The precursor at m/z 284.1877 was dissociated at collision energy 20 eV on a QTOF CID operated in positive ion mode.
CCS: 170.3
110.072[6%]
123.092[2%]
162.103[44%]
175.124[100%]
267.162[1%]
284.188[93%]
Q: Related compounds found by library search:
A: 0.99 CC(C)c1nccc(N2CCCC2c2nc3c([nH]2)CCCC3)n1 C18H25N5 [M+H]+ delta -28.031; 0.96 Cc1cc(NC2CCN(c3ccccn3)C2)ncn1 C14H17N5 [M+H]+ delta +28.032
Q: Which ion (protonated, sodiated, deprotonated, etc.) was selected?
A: [M+H]+
Q: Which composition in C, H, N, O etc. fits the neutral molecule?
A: C16H21N5
Q: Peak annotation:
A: 175.124 C11H15N2+, 162.103 C9H12N3+, 110.072 C5H8N3+
Q: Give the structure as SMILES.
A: Cc1cc(N2CCCC2c2nc3c([nH]2)CCCC3)ncn1
